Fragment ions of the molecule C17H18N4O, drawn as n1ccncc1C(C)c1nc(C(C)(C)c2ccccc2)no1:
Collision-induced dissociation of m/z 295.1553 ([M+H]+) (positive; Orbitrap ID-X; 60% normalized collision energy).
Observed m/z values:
# mass/charge  abundance  Annotation
91.0538  999
107.0600  285  C6H7N2+
119.0851  161  C9H11+
144.0804  140
95.0852  102
95.0488  62
114.0347  60
104.0491  45
58.0649  39
67.0539  36
142.0296  35
97.0393  33  C4H5N2O+
94.0647  30
134.0961  28
80.0491  27
79.0538  27  C6H7+
72.0441  25
